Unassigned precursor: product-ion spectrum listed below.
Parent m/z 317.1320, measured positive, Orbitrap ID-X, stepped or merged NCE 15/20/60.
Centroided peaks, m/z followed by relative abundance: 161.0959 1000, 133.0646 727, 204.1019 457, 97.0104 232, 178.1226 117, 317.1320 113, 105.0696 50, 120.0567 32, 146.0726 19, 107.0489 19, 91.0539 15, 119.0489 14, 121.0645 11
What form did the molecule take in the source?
[M+H]+
Best-fit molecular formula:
C17H20N2O2S
In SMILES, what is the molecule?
CC(Cc1ccc2c(c1)CCO2)NC(=O)NCc1cccs1
